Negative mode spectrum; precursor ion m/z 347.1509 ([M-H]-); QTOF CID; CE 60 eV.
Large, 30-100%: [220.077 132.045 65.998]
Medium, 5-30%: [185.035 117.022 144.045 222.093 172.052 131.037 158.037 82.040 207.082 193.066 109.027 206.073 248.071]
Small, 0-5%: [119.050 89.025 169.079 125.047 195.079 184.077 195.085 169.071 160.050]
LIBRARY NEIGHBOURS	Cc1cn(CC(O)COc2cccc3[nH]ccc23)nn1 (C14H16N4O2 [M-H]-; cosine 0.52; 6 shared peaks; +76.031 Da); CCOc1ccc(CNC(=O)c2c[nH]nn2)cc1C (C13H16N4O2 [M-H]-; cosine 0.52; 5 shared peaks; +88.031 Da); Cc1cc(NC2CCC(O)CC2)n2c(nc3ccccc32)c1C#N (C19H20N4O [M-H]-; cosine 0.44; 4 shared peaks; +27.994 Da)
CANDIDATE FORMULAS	C20H20N4O2 (-1.3 ppm), C8H17F5N10 (+6.9 ppm), C12H25ClN8S (-8.5 ppm); 59 CHNOPSFCl formulas within 10 ppm
FORMULA	C20H20N4O2
PRECURSOR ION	C20H19N4O2-
FRAGMENTS	222.093 C15H12NO-; 220.077 C15H10NO-; 207.082 C15H11O-; 144.045 C9H6NO-; 132.045 C8H6NO-; 131.037 C6H3N4-; 117.022 C5HN4-; 82.040 C3H4N3-
GROUPS	amide; methoxy; benzene ring
SMILES	COc1ccc2c(c1)CN(C(=O)c1n[nH]nc1C)C(c1ccccc1)C2
